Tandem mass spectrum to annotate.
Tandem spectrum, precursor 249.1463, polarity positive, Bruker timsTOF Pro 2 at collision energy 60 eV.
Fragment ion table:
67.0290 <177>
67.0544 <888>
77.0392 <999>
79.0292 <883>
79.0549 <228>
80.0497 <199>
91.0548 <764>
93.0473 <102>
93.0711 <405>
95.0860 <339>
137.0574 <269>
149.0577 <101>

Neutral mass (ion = [M+H]+): 249.1463 - 1.0073 = 248.1390 Da.
How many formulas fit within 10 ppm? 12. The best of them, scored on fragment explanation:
C11H16N6O +1.9 ppm, 98%
C8H17FN6O2 -2.7 ppm, 44%
C9H21N4O2P -4.8 ppm, 44%
C16H18F2 +5.5 ppm, 68%
C15H20O3 -9.0 ppm, 68%
The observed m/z 137.0574 matches C4H5N6+, which is contained in C11H16N6O and absent from C16H18F2.
C11H16N6O explains the most fragment signal, so it is taken as the formula (+1.9 ppm, 7 rings plus double bonds).
Explaining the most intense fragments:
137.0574 C4H5N6+, loss of C7H12O
95.0860 C7H11+, loss of C4H6N6O
93.0711 C7H9+, loss of C4H8N6O
91.0548 C7H7+, loss of C4H10N6O
67.0544 C5H7+, loss of C6H10N6O
The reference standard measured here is 1-[({[1,2,3,4]tetrazolo[1,5-b]pyridazin-6-yl}amino)methyl]cyclohexan-1-ol, C11H16N6O, C1CCCCC1(O)CNc1ccc2nnnn2n1.
